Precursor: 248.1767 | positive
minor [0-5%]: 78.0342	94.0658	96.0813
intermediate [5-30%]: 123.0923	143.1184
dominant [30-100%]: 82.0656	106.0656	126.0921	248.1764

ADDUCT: [M+H]+
NEUTRAL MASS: 247.1685
FORMULA: C14H21N3O
PRECURSOR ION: C14H22N3O+
FRAGMENTS: 126.0921 C7H12NO+; 106.0656 C7H8N+; 82.0656 C5H8N+
GROUPS: amide, tertiary amine, pyridine, pyrrolidine
SMILES: CN1CCC(CC(=O)NCCc2ccccn2)C1
NAME: 2-(1-methylpyrrolidin-3-yl)-N-[2-(pyridin-2-yl)ethyl]acetamide
INSTRUMENT: Bruker timsTOF Pro 2
COLLISION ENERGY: 20/40/60 eV combined
CCS: 161.4
